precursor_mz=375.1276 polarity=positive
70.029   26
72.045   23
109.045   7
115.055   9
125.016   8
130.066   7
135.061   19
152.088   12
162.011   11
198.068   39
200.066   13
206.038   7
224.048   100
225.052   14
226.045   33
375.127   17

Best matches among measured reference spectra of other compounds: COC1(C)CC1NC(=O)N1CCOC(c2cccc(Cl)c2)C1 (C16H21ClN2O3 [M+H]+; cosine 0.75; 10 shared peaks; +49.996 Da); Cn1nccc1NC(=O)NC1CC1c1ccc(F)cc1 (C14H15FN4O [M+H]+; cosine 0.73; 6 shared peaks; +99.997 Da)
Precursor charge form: [M+H]+
Candidate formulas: C20H20ClFN2O2 (+1.6 ppm), C12H27ClN4O3S2 (-2.6 ppm), C11H19N8O5P (-3.4 ppm), C14H27FO6S2 (-8.0 ppm), C14H19FN4O7 (-9.2 ppm); 118 CHNOPSFCl formulas within 10 ppm
Molecular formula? C20H20ClFN2O2
Which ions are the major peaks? 224.048 C11H11ClNO2+, 198.068 C10H13ClNO+, 152.088 C9H11FN+, 135.061 C9H8F+, 130.066 C9H8N+, 109.045 C7H6F+, 72.045 C3H6NO+, 70.029 C3H4NO+
Which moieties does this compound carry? urea, benzene ring, morpholine, aryl fluoride, aryl chloride
Please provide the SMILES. O=C(NC1CC1c1cccc(F)c1)N1CCOC(c2ccc(Cl)cc2)C1
Instrument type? Bruker timsTOF Pro 2
Energy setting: stepped 20/40/60 eV
Collision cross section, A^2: 195.9
